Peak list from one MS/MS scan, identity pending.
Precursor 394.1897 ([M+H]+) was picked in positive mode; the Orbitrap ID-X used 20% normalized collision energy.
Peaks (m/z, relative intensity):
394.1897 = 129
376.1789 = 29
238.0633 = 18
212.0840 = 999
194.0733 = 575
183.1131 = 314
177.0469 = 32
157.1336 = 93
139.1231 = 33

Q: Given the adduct [M+H]+, what is the neutral mass? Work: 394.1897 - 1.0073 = 393.1824 Da.
We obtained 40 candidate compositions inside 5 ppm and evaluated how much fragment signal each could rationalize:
C15H25F2N5O5 +0.1 ppm, 100%
C20H28ClN3O3 +1.3 ppm, 100%
C19H28N3O4P +1.7 ppm, 100%
Explained-intensity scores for C20H28ClN3O3 and C15H25F2N5O5 are indistinguishable; the molecular formula is C20H28ClN3O3 (+1.3 ppm, RDBE 8).
Diagnostic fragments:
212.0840 C11H15ClNO+, loss of C9H14N2O2
194.0733 C11H13ClN+, loss of C9H16N2O3
183.1131 C9H15N2O2+, loss of C11H14ClNO
157.1336 C8H17N2O+, loss of C12H12ClNO2
139.1231 C8H15N2+, loss of C12H14ClNO3
Q: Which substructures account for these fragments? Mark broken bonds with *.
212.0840 *N1CCC(O)(Cc2cccc(Cl)c2)C1
194.0733 *N1CCC(*)(Cc2cccc(Cl)c2)C1
183.1131 *C(=O)NCC1CCN(C(C)=O)CC1
157.1336 *NCC1CCN(C(C)=O)CC1
Spectrum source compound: CC(=O)N1CCC(CNC(=O)N2CCC(O)(Cc3cccc(Cl)c3)C2)CC1, C20H28ClN3O3.
